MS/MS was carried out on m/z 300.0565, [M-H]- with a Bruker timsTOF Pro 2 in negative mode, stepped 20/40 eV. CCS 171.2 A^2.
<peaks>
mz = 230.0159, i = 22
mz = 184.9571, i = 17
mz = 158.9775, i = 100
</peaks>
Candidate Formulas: C14H17Cl2NO2 (+0.5 ppm), C11H13FN3O4P (+3.3 ppm), C7H11ClF3N7O (-9.3 ppm); 48 CHNOPSFCl formulas within 10 ppm
Formula: C14H17Cl2NO2
Fragments: 230.0159 C10H10Cl2NO-; 184.9571 C8H3Cl2O-; 158.9775 C7H5Cl2-
Smiles: CN(CC(O)C1CC1)C(=O)Cc1ccc(Cl)c(Cl)c1
Name: N-(2-cyclopropyl-2-hydroxyethyl)-2-(3,4-dichlorophenyl)-N-methylacetamide
